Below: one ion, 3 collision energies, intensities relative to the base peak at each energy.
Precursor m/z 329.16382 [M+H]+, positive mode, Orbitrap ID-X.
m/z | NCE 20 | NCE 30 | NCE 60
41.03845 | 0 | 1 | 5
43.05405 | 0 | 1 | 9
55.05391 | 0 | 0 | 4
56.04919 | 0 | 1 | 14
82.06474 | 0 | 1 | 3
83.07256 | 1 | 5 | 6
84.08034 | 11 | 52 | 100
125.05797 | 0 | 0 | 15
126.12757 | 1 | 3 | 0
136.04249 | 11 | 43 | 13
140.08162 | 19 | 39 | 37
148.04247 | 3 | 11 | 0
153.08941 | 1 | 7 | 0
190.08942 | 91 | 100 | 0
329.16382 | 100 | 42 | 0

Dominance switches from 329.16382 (C14H25N4O3S+) to 84.08034 (C5H10N+) across the collision energy range.
Fragments	190.08942 C8H16NO2S+; 148.04247 C5H10NO2S+; 140.08162 C6H10N3O+; 136.04249 C4H10NO2S+; 125.05797 C5H7N3O+; 84.08034 C5H10N+; 56.04919 C3H6N+
Formula	C14H24N4O3S
Smiles	CCCS(=O)(=O)N1CCCC(Oc2nccnc2N(C)C)C1
